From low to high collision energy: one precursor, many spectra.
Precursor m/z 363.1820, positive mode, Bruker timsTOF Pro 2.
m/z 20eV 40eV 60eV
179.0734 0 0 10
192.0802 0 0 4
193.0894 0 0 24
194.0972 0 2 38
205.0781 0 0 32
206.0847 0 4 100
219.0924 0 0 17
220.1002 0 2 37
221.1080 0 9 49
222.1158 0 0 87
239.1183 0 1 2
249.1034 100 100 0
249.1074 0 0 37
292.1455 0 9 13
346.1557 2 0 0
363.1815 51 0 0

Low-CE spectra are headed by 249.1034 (C16H13N2O+); high-CE spectra are headed by 206.0847 (C14H10N2+).
adduct: [M+H]+
formula: C21H22N4O2
smiles: C1(C(N)=O)CC(NC(=O)c2ccc3c(c2)ncn3-c2cc(C)ccc2C)C1
name: 1-(2,5-dimethylphenyl)-N-[(1s,3s)-3-carbamoylcyclobutyl]-1H-1,3-benzodiazole-5-carboxamide
